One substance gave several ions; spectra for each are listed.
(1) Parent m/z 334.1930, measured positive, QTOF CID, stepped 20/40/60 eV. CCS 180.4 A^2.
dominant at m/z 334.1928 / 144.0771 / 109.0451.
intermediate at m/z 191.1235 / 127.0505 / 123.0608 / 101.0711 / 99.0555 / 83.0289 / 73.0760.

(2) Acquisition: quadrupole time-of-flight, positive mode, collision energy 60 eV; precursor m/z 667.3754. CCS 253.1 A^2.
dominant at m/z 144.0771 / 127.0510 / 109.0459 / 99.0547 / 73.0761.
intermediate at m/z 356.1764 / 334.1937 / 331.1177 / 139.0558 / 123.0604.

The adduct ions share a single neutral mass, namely 333.1857 from 334.1930 as [M+H]+; 333.1841 from 667.3754 as [2M+H]+.
- What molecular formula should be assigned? C18H24FN3O2
- List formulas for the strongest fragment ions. from the [M+H]+ precursor, 144.0771 C5H10N3O2+, 127.0505 C5H7N2O2+, 109.0451 C7H6F+, 99.0555 C4H7N2O+, 73.0760 C3H9N2+
- Elucidated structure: O=C1CN(C(=O)NCC2(c3ccc(F)cc3)CCCCC2)CCN1
